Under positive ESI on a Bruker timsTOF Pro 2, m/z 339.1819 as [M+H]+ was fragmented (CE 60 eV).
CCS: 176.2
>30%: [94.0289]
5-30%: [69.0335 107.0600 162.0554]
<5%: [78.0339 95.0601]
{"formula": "C19H22N4O2", "smiles": "Cc1oc(-c2ccco2)nc1CN1CCC(CNc2ccccn2)C1"}
